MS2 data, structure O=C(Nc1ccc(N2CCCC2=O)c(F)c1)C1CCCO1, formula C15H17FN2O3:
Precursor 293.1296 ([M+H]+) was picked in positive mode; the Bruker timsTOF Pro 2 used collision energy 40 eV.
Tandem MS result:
Strong, 30-100%: 195.094. Medium, 5-30%: 71.050, 125.052, 147.056, 175.088, 193.078. Weak, 0-5%: 69.034, 110.041, 139.067, 177.084, 178.067, 205.078.
Ion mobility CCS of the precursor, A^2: 172.6
